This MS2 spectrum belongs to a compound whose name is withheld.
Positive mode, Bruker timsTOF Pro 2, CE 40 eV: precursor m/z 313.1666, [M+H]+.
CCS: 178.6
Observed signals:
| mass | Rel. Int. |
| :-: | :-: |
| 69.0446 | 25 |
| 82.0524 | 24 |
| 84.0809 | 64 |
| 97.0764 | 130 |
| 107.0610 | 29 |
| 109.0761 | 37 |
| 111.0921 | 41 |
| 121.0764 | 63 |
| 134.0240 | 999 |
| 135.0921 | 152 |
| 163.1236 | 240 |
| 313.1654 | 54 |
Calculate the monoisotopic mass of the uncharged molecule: 312.1586
Assignment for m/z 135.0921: C8H11N2+
Chemical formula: C17H20N4O2
Structure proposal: CCn1ccnc1C1CCCCN1C(=O)c1cc(C#N)oc1C
Assigned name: 4-[2-(1-ethyl-1H-imidazol-2-yl)piperidine-1-carbonyl]-5-methylfuran-2-carbonitrile
